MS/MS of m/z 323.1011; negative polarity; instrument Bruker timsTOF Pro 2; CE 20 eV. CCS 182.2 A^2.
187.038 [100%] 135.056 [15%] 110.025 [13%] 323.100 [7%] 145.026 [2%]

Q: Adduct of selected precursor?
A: [M-H]-
Q: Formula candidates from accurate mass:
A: C16H15F3N2O2 (-0.6 ppm), C11H21N2O7P (-0.8 ppm), C17H19F2O2P (-2.1 ppm), C9H15F3N8S (-2.7 ppm), C15H20ClF3O2 (-6.2 ppm); 61 CHNOPSFCl formulas within 10 ppm
Q: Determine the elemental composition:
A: C16H15F3N2O2
Q: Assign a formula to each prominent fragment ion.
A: 187.038 C9H6F3O-; 135.056 C7H7N2O-; 110.025 C5H4NO2-
Q: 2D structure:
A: O=C(c1ccc[nH]1)N1CCOC(c2ccc(C(F)(F)F)cc2)C1
Q: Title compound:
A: 4-(1H-pyrrole-2-carbonyl)-2-[4-(trifluoromethyl)phenyl]morpholine
